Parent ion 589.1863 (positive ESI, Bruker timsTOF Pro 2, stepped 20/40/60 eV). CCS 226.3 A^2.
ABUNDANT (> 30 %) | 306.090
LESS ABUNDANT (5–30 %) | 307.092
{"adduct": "[2M+Na]+", "neutral_mass": "283.0991", "formula": "C12H17N3O3S", "smiles": "Cc1cccc(C(=O)N2CCN(S(N)(=O)=O)CC2)c1"}
